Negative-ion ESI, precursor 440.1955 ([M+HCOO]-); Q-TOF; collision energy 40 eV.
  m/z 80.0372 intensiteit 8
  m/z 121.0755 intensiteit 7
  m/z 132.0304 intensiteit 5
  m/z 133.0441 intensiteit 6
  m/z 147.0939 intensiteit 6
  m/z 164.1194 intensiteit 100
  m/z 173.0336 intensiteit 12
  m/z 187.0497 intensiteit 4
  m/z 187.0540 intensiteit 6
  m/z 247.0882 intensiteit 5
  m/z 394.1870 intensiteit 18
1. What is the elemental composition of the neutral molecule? C21H25N5O3
2. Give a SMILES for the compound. COc1ccc(-c2noc(CCC(=O)N3CCC(Cc4ncc[nH]4)CC3)n2)cc1
